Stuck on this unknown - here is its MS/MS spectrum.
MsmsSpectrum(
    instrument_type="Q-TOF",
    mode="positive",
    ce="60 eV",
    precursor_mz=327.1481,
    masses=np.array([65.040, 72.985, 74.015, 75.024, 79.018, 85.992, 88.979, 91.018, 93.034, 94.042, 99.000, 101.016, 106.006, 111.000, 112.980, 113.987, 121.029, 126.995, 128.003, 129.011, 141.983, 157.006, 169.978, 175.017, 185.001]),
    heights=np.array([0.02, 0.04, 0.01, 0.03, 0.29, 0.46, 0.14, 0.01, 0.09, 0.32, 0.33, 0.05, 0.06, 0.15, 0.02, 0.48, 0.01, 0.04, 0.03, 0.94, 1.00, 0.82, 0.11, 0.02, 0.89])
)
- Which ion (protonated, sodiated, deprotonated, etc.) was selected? [M+H]+
- Which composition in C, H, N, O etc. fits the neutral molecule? C16H23ClN2O3
- Structure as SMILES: COc1cc(C(=O)N2CCNC(C)C2)cc(Cl)c1OC(C)C
